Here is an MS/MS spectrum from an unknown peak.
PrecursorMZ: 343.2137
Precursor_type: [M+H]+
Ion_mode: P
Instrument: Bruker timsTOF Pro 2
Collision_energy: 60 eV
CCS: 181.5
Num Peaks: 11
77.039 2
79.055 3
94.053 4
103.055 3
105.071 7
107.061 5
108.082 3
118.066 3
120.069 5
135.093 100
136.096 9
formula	C19H26N4O2
smiles	COc1ccccc1CCN(C)C(=O)NCc1cn2c(n1)CCCC2
